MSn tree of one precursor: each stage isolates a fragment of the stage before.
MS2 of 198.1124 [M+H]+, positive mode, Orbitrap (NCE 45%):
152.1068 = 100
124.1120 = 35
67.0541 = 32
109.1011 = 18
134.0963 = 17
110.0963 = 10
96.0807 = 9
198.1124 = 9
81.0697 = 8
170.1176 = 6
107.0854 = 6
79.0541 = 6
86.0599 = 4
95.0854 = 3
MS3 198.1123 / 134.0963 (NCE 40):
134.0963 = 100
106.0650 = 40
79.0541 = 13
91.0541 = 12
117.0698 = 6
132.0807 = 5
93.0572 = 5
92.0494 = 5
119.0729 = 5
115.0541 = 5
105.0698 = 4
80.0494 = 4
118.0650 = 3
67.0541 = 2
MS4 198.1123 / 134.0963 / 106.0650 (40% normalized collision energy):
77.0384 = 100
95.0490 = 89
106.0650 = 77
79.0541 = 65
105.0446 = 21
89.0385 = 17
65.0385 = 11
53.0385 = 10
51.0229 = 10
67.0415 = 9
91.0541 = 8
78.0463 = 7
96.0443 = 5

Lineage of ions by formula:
C10H16NO3+, minus CH4O3 gives C9H12N+, minus C2H4 gives C7H8N+
{"formula": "C10H15NO3", "smiles": "O=C1CCCCC2(C(=O)O)CCCN12"}
